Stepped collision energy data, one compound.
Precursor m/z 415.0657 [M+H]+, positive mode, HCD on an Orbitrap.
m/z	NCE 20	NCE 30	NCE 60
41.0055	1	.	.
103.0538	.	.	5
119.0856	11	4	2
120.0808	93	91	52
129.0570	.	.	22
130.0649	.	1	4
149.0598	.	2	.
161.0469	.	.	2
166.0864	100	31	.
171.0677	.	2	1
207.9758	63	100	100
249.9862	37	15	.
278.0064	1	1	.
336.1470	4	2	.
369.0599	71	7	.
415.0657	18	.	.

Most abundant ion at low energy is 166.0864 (C9H12NO2+); at high energy it is 207.9758 (C9H7BrN+).
{"fragments": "369.0599 C19H18BrN2O+; 249.9862 C11H9BrNO+; 207.9758 C9H7BrN+; 166.0864 C9H12NO2+; 129.0570 C9H7N+; 120.0808 C8H10N+", "formula": "C20H19BrN2O3", "class": "Carboxylic acids and derivatives / Amino acids, peptides, and analogues", "smiles": "C(c1ccccc1)C(NC(=O)CCn1ccc2c(Br)cccc21)C(=O)O"}
